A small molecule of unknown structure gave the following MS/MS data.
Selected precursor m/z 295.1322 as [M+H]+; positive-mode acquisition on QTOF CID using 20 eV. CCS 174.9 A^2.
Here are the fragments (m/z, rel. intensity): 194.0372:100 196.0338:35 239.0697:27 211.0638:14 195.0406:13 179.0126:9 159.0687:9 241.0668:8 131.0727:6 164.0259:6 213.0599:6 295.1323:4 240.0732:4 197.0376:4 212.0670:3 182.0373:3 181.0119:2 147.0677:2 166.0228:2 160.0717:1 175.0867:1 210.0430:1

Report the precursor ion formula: C14H20ClN4O+. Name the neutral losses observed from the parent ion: C4H8 (butene) to 239.0697. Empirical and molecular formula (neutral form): C14H19ClN4O. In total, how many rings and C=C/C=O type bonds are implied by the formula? 7. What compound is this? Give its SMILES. c1(-n2cc(CNC(C)(C)C)nn2)cc(OC)ccc1Cl.
